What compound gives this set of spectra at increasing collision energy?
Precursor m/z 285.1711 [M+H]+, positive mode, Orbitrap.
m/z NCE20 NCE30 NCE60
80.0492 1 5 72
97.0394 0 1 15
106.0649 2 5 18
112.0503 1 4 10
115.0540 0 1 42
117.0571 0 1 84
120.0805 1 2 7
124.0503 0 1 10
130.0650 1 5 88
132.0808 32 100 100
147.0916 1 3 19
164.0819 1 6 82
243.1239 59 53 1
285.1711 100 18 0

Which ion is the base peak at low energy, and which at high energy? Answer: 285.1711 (C16H21N4O+) and 132.0808 (C9H10N+), respectively.
Peak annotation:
243.1239 C13H15N4O+, 164.0819 C8H10N3O+, 147.0916 C9H11N2+, 132.0808 C9H10N+, 130.0650 C9H8N+, 124.0503 C5H6N3O+, 117.0571 C8H7N+, 115.0540 C9H7+
Q: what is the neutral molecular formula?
C16H20N4O
Suggested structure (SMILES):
CC(C)Oc1nccnc1N1CCCC1c1cccnc1
